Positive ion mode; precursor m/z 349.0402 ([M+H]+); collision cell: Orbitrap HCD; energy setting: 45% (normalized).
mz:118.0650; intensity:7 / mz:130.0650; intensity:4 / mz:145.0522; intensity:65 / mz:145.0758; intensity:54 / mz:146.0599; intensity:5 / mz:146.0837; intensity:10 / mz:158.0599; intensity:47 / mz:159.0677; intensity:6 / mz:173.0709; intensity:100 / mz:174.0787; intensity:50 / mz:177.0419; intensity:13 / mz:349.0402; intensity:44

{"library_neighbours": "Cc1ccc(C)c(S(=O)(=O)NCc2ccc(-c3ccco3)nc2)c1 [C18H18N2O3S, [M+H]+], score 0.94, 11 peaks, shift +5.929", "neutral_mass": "348.0335", "candidate_formulas": "C16H13ClN2O3S (-1.8 ppm), C15H10F5O2P (-2.7 ppm), C9H19Cl2N4O2PS (-4.1 ppm); 67 CHNOPSFCl formulas within 5 ppm", "formula": "C16H13ClN2O3S", "fragments": "174.0787 C10H10N2O+; 173.0709 C10H9N2O+; 145.0758 C9H9N2+", "groups": "sulfonamide, benzene ring, pyridine, furan, aryl chloride", "smiles": "c1ccc(S(=O)(=O)NCc2ccc(-c3ccoc3)nc2)c(Cl)c1"}
